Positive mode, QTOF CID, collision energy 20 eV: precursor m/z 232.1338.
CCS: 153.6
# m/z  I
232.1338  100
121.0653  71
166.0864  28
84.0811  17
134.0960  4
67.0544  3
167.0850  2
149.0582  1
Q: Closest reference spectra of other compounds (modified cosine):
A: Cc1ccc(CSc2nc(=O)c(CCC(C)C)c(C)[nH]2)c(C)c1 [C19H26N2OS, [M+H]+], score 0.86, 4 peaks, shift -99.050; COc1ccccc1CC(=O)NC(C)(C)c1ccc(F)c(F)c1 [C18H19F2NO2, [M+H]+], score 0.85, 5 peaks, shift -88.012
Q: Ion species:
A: [M+H-H2O]+
Q: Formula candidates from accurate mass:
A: C14H19NO3 (+2.4 ppm), C8H20N5O2P (+6.5 ppm), C7H16FN7O2 (+8.6 ppm); 8 CHNOPSFCl formulas within 10 ppm
Q: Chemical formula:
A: C14H19NO3
Q: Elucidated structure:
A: CC(C(=O)NC1CCC(O)C1)c1cccc(O)c1
Q: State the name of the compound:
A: rac-N-[(1R,3S)-3-hydroxycyclopentyl]-2-(3-hydroxyphenyl)propanamide
